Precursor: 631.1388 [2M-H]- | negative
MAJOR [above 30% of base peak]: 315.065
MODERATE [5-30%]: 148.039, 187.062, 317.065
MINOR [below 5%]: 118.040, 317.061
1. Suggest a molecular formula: C15H13ClN4O2
2. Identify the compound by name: 2-chloro-N-{2-[(5-cyanopyridin-2-yl)amino]ethyl}-5-hydroxybenzamide
3. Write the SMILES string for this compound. N#Cc1ccc(NCCNC(=O)c2cc(O)ccc2Cl)nc1
4. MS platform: Bruker timsTOF Pro 2
5. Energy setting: stepped 20/40/60 eV
6. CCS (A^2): 240.4
